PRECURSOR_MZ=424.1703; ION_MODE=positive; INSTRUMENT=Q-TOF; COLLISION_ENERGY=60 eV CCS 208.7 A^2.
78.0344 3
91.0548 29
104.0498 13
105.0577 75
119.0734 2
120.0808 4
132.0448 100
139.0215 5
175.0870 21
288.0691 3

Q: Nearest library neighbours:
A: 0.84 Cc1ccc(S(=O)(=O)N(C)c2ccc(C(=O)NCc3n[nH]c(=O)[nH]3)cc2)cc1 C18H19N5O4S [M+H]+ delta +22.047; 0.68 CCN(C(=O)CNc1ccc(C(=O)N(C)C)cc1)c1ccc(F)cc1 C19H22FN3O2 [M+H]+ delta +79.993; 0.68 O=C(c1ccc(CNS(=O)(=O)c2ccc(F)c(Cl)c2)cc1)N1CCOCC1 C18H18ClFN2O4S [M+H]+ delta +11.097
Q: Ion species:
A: [M+H]+
Q: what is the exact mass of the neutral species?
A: 423.1617
Q: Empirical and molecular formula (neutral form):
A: C23H25N3O3S
Q: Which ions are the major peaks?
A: 175.0870 C10H11N2O+, 132.0448 C8H6NO+, 105.0577 C7H7N+, 104.0498 C7H6N+, 91.0548 C7H7+
Q: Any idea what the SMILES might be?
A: Cc1ccc(S(=O)(=O)N(C)c2ccc(C(=O)N3CCn4cccc4C3C)cc2)cc1
